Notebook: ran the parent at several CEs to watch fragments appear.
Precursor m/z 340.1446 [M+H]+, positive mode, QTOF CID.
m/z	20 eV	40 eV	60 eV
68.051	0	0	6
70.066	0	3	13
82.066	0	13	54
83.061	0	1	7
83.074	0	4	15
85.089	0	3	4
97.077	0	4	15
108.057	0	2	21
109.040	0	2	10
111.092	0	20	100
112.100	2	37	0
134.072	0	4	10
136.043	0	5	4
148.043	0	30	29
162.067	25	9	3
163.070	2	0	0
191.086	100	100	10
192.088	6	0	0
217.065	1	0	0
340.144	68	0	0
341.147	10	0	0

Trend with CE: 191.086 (C7H15N2O2S+) dominant early, 111.092 (C6H11N2+) dominant late.
formula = C14H21N5O3S
smiles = Cn1cc(-c2cc(CN3CCCN(S(C)(=O)=O)CC3)on2)cn1
name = 1-methanesulfonyl-4-{[3-(1-methyl-1H-pyrazol-4-yl)-1,2-oxazol-5-yl]methyl}-1,4-diazepane
